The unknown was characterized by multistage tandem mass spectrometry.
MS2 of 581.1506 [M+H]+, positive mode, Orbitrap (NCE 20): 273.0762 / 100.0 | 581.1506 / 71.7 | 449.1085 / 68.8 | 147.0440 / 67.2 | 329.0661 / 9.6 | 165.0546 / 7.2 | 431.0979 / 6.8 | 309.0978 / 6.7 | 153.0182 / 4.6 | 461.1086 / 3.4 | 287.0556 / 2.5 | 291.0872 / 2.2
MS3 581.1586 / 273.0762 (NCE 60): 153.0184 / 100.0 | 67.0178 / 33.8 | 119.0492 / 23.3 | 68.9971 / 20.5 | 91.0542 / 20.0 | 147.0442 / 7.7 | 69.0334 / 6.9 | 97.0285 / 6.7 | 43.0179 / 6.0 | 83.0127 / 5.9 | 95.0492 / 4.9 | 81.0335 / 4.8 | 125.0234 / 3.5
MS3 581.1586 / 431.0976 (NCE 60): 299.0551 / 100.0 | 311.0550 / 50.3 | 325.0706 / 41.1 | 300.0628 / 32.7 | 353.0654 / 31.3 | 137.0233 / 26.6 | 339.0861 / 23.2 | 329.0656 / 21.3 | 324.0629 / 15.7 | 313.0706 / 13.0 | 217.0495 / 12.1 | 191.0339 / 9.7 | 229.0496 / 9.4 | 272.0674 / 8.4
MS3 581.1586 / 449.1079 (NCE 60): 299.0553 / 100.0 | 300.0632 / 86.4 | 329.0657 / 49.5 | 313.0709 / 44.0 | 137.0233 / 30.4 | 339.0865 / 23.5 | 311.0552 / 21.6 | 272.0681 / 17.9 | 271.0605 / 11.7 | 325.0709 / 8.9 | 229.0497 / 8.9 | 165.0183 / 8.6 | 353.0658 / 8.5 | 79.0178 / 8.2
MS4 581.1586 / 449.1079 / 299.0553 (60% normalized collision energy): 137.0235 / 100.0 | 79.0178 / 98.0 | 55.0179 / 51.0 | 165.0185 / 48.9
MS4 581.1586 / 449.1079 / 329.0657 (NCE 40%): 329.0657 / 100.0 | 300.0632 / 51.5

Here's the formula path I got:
C26H29O15+, minus C11H16O10 gives C15H13O5+
C26H29O15+, minus C5H10O5 gives C21H19O10+
C26H29O15+, minus C5H8O4 gives C21H21O11+, minus C5H10O5 gives C16H11O6+
C26H29O15+, minus C5H8O4 gives C21H21O11+, minus C4H8O4 gives C17H13O7+
What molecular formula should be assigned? C26H28O15. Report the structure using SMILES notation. O=c1cc(-c2ccc(O)c(O)c2)oc2c(C3OC(CO)C(O)C(O)C3OC3OCC(O)C(O)C3O)c(O)cc(O)c12. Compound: 2''-O-beta-D-Xylopyranosylorientin.
